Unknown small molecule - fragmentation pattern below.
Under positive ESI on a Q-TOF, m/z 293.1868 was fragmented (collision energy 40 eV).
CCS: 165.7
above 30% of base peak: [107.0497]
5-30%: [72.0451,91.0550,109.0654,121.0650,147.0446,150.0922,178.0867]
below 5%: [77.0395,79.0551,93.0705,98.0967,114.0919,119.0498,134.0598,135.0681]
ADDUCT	[M+H]+
FORMULA	C16H24N2O3
GROUPS	amide, alcohol, tertiary amine, benzene ring
SMILES	OC1CCCC1N(C)Cc1ccccc1OCC(=O)NC
NAME	2-[2-({[(1R,2R)-2-hydroxycyclopentyl](methyl)amino}methyl)phenoxy]-N-methylacetamide
